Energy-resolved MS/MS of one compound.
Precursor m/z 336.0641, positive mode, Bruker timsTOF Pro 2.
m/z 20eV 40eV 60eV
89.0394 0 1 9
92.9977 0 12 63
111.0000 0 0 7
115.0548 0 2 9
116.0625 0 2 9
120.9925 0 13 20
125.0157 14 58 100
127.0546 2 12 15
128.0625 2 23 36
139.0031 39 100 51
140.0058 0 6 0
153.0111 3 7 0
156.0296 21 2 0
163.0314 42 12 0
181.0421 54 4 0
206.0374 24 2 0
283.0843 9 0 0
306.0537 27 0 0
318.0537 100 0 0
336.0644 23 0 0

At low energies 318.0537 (C16H13ClNO4+) dominates the spectrum; 125.0157 (C7H6Cl+) does so at high energies.
1. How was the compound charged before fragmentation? [M+H]+
2. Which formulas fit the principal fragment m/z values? 318.0537 C16H13ClNO4+; 306.0537 C15H13ClNO4+; 206.0374 C11H9ClNO+; 181.0421 C10H10ClO+; 163.0314 C10H8Cl+; 156.0296 C6H6NO4+; 139.0031 C6H3O4+; 128.0625 C10H8+
3. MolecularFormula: C16H14ClNO5
4. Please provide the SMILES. O=C(O)c1coc(C(=O)NC2CCOC2c2ccc(Cl)cc2)c1
5. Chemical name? 5-{[2-(4-chlorophenyl)oxolan-3-yl]carbamoyl}furan-3-carboxylic acid
